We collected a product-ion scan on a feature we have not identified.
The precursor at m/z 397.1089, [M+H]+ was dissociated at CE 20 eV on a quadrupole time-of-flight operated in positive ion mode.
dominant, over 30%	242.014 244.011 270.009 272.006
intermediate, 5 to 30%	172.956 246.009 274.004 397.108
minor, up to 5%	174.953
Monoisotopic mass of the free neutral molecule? 396.1007. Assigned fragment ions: 270.009 C12H10Cl2NO2+; 242.014 C11H10Cl2NO+; 172.956 C7H3Cl2O+. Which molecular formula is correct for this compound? C19H22Cl2N2O3. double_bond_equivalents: 9. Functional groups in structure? amide, benzene ring, morpholine, pyrrolidine, aryl chloride. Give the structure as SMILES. O=C(C1CCCN1C(=O)c1cc(Cl)ccc1Cl)N1CCOC2(CCC2)C1.
